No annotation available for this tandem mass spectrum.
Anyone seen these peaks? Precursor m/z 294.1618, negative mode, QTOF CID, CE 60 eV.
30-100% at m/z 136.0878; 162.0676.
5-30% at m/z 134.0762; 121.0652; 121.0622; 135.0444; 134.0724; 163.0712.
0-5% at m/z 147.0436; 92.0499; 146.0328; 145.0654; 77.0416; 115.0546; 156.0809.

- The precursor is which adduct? [M-H]-
- Proposed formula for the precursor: C18H20N3O-
- Which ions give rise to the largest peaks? 162.0676 C8H8N3O-, 147.0436 C7H5N3O-, 136.0878 C7H10N3-, 135.0444 C6H5N3O-, 134.0724 C7H8N3-
- Looking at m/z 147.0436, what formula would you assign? C7H5N3O-
- Fragment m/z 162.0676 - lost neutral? C10H12
- Give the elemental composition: C18H21N3O
- Rings/DBs: 10
- Annotated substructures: amide; benzene ring; pyrazole
- Molecular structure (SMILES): Cc1c(C2CC2)n[nH]c1NC(=O)C1(Cc2ccccc2)CC1
